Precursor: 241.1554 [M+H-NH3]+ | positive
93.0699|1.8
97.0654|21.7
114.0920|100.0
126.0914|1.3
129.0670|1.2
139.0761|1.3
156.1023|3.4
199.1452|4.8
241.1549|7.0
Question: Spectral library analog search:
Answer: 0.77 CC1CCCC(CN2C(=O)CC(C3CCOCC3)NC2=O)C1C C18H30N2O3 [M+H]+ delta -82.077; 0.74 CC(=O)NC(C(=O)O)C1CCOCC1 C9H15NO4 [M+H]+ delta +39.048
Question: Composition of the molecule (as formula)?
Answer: C12H23N3O3
Question: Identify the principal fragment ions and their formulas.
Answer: 199.1452 C10H19N2O2+; 156.1023 C8H14NO2+; 114.0920 C6H12NO+; 97.0654 C6H9O+
Question: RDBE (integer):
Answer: 3
Question: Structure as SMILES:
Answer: CC(C)NC(=O)NC(CC(N)=O)C1CCOCC1
Question: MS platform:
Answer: Bruker timsTOF Pro 2
Question: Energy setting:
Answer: 20 eV
Question: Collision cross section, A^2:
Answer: 153.8
